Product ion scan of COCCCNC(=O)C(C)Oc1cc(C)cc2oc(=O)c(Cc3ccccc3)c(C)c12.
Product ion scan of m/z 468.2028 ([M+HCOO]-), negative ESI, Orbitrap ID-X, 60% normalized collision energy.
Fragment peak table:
m/z	Abund	annotation
44.9977	1.00
260.1071	0.04
264.0782	0.05	C17H12O3-
279.1016	0.83	C18H15O3-
288.1021	0.28	C19H14NO2-
350.1752	0.06	C22H24NO3-
